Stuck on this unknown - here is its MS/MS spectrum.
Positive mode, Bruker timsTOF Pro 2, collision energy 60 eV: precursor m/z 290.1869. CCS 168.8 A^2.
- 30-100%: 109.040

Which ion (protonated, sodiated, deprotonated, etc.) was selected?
[M+H-NH3]+
So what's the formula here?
C16H26N4O2
Proposed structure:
Cc1cc(C(=O)N(CC(N)=O)C2CCCC2)nn1C(C)(C)C
